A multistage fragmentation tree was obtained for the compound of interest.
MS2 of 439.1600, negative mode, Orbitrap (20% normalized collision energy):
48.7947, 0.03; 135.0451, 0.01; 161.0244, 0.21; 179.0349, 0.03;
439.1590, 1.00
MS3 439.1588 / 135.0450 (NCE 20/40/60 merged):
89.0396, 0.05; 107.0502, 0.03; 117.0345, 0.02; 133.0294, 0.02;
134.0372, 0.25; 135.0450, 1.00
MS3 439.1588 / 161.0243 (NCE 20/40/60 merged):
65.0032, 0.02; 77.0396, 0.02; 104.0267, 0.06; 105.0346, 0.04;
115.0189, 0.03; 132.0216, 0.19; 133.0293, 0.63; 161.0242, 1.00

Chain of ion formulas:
C21H27O10-, minus C13H20O8 gives C8H7O2-
C21H27O10-, minus C12H22O7 gives C9H5O3-
Q: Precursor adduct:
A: [M-H]-
Q: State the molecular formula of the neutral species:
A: C21H28O10
Q: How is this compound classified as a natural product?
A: Shikimates and Phenylpropanoids / Phenylpropanoids (C6-C3)
Q: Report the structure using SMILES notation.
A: O=C(C=Cc1ccc(O)c(O)c1)OC1C(OC2CCCCC2O)OC(CO)C(O)C1O
Q: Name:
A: Grandidentoside
Q: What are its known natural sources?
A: Populus grandidentata
